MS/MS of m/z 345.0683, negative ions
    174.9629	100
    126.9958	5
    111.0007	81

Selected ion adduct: [M-H]-
Formula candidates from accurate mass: C14H19ClN2O4S (+0.5 ppm), C17H12F2N2O4 (-2.7 ppm), C15H17F3N2S2 (-8.5 ppm); 114 CHNOPSFCl formulas within 10 ppm
What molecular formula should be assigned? C14H19ClN2O4S
Major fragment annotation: 174.9629 C6H4ClO2S-; 111.0007 C6H4Cl-
What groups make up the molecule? amide; alcohol; sulfonamide; benzene ring; aryl chloride
Deduced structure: O=C(NC(C)CC=C)C(CO)NS(=O)(=O)c1ccc(Cl)cc1
MS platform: Bruker timsTOF Pro 2
CE: 40 eV
CCS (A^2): 177.3
